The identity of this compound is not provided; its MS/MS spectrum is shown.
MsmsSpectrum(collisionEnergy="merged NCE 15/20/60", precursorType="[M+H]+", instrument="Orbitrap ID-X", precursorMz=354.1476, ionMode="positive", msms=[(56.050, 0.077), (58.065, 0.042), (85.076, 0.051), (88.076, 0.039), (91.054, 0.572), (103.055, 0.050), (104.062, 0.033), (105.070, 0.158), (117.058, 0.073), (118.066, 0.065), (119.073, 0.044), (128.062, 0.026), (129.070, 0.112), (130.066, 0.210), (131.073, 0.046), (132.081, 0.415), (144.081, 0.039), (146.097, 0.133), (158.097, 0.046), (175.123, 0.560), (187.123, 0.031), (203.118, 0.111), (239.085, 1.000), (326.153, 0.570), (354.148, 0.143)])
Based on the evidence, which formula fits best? C16H23N3O4S. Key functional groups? lactam; sulfonamide; benzene ring; morpholine. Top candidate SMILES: N1(S(=O)(=O)N2CCOCC2)CCCNC(=O)C1Cc1ccccc1. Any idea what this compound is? 3-benzyl-4-(morpholine-4-sulfonyl)-1,4-diazepan-2-one.
